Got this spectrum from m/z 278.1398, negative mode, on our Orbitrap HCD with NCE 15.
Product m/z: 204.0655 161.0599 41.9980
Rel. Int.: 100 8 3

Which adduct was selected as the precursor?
[M-H]-
Formula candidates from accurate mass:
C15H21NO4 (+0.1 ppm), C13H23F2NOS (+0.8 ppm), C8H21N7O2S (-2.4 ppm), C16H17N5 (-4.7 ppm); 9 CHNOPSFCl formulas within 5 ppm
Formula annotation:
C15H21NO4
Determine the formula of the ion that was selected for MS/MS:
C15H20NO4-
Assign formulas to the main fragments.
41.9980 CNO-
Telltale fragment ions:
41.9980 = cyanate
Count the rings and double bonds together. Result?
6
Top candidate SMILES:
Cc1ccc(CC(NC(=O)OC(C)(C)C)C(=O)O)cc1
